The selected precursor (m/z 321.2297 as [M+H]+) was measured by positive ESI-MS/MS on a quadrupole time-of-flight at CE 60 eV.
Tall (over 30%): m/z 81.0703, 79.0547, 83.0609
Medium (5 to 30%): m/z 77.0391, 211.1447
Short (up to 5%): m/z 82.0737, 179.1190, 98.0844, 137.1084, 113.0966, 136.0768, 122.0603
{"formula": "C17H28N4O2", "fragments": "211.1447 C11H19N2O2+, 83.0609 C4H7N2+, 81.0703 C6H9+, 79.0547 C6H7+, 77.0391 C6H5+", "smiles": "COCCC1(C(=O)N2CCN(C)C(c3nccn3C)C2)CCC1"}
